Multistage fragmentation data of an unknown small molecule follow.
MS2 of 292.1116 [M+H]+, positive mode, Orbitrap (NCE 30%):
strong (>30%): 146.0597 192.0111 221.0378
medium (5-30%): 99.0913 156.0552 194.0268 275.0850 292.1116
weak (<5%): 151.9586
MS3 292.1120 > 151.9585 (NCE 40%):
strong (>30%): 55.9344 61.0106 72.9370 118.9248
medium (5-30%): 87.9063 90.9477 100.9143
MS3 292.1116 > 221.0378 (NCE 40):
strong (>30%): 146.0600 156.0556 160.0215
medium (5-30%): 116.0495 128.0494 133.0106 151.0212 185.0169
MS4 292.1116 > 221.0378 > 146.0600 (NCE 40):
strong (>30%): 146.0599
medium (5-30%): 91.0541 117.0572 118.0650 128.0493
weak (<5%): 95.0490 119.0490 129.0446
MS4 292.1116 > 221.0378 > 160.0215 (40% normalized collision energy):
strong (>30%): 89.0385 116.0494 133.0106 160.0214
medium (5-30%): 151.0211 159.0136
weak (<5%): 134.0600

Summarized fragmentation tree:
C14H18N3O2S+ -(C4H9N)-> C10H9N2O2S+ -(CH3NO2)-> C9H6NS+
Formula: C14H17N3O2S
Smiles: NC1CCN(S(=O)(=O)c2cccc3cnccc23)CC1
